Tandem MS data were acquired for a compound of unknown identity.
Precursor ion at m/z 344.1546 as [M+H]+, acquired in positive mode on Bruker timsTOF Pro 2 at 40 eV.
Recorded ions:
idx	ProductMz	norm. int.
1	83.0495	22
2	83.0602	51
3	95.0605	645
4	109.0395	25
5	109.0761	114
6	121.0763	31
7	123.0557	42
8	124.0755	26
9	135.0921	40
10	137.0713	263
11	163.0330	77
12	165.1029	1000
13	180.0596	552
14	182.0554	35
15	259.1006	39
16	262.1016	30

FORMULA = C17H21N5OS
SMILES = CCc1nc(NC2CCCOC2c2cnn(C)c2)c2ccsc2n1
